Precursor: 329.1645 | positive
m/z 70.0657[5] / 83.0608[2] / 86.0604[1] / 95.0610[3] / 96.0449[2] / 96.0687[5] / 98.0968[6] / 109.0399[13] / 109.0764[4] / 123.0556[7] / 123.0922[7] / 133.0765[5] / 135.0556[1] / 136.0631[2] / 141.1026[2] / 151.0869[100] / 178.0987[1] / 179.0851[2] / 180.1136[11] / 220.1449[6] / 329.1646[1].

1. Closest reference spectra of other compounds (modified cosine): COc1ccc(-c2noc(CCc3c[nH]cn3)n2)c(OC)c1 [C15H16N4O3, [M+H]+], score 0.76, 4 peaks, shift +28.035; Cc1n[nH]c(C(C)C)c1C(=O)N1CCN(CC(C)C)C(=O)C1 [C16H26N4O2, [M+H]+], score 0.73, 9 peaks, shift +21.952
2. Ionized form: [M+H]+
3. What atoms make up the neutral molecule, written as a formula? C14H24N4O3S
4. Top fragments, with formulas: 220.1449 C12H18N3O+; 180.1136 C9H14N3O+; 151.0869 C8H11N2O+; 133.0765 C8H9N2+; 123.0922 C7H11N2+; 109.0764 C6H9N2+; 109.0399 C5H5N2O+; 70.0657 C4H8N+
5. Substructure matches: amide, sulfonamide, pyrrolidine, pyrazole
6. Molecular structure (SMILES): c1(C)n[nH]c(C(C)C)c1C(=O)N1CCC(S(=O)(=O)NCC)C1
7. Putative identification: N-ethyl-1-[3-methyl-5-(propan-2-yl)-1H-pyrazole-4-carbonyl]pyrrolidine-3-sulfonamide
8. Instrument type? Bruker timsTOF Pro 2
9. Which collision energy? 40 eV
10. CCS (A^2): 177.9
